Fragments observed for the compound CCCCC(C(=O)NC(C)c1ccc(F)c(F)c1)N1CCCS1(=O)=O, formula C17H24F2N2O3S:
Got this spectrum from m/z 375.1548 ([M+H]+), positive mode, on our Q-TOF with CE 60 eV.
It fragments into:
70.0649 / 5; 75.0224 / 11 C6H3+; 75.0247 / 4; 91.0543 / 15 C7H7+; 98.0962 / 7 C6H12N+; 101.0384 / 100 C8H5+; 115.0356 / 25 C6H5F2+; 121.0451 / 44 C8H6F+; 126.1274 / 6 C8H16N+; 134.0276 / 55 C4H8NO2S+; 141.0509 / 98 C8H7F2+; 190.0901 / 21 C8H16NO2S+
CCS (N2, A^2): 186.6
